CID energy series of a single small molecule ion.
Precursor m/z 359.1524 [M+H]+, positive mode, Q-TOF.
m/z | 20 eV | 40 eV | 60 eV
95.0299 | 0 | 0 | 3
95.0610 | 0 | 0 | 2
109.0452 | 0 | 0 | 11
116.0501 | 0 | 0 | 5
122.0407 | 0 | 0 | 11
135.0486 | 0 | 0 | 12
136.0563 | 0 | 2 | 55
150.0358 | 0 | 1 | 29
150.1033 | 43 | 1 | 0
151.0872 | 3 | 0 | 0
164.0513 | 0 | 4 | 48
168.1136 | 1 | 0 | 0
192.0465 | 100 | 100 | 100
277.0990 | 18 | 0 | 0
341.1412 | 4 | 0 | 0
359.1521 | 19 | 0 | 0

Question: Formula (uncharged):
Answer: C18H19FN4O3
Question: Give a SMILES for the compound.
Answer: Cn1cc(C2OCCC2NC(=O)c2cc3c(cc2F)NC(=O)CC3)cn1
